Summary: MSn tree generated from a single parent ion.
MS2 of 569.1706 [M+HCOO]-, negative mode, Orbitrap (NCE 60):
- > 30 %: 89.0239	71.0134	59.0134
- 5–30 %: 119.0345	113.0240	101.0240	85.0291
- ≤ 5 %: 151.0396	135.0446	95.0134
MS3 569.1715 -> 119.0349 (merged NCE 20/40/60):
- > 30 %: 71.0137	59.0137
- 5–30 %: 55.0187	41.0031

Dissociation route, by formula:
C22H33O17- -(C18H26O13)-> C4H7O4-
Neutral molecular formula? C21H32O15
Can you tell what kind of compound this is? Prenol lipids / Terpene glycosides
Assigned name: Melittoside
SMILES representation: OCC1=CC(O)C2(OC3OC(CO)C(O)C(O)C3O)C=COC(OC3OC(CO)C(O)C(O)C3O)C12
Natural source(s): Rehmannia glutinosa, Volkameria inermis and others
